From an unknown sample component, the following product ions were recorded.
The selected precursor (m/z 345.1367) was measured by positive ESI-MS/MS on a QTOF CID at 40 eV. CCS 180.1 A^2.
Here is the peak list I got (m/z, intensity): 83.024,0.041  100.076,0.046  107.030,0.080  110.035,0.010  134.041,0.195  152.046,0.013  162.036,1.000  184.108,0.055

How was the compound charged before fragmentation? [M+H]+
Top-ranked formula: C17H17FN4O3
Q: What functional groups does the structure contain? amide, benzene ring, indole, morpholine, aryl fluoride
Best-matching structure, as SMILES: Cc1noc(C2CN(C(=O)c3cc4c(F)cccc4[nH]3)CC(C)O2)n1
Give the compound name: 4-fluoro-2-[(2R,6R)-2-methyl-6-(3-methyl-1,2,4-oxadiazol-5-yl)morpholine-4-carbonyl]-1H-indole
